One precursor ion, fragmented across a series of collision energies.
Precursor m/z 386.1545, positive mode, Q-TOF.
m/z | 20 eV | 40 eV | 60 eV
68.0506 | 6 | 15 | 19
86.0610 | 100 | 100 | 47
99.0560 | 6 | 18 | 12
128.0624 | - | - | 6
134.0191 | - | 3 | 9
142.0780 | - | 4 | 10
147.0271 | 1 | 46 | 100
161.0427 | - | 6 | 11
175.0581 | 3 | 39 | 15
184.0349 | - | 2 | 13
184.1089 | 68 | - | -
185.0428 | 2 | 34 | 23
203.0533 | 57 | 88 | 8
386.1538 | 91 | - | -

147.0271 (C9H7S+) becomes the base peak at high energy, while 86.0610 (C4H8NO+) holds that role at low energy.
- Precursor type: [M+H]+
- Determine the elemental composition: C20H23N3O3S
- Report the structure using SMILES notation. c1(C2CC(O)CN2C(=O)CCCc2csc3ccccc23)nnc(CC)o1
- Identify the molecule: 4-(1-benzothiophen-3-yl)-1-[(2R,4R)-2-(5-ethyl-1,3,4-oxadiazol-2-yl)-4-hydroxypyrrolidin-1-yl]butan-1-one
